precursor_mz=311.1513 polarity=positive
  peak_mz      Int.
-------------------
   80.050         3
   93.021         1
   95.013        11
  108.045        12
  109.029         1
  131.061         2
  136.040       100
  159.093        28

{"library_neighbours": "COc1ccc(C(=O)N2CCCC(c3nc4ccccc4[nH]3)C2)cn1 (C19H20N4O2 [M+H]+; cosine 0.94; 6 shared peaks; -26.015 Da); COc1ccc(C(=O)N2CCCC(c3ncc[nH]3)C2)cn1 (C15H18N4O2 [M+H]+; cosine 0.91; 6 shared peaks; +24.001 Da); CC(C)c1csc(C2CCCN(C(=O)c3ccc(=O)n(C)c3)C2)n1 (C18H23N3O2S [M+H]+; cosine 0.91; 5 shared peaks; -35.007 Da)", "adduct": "[M+H]+", "formula": "C17H18N4O2", "rdbe": "11", "smiles": "COc1ccc(C(=O)NCCCc2nc3ccccc3[nH]2)cn1", "instrument": "Bruker timsTOF Pro 2", "collision_energy": "40 eV", "ccs": "178.5"}
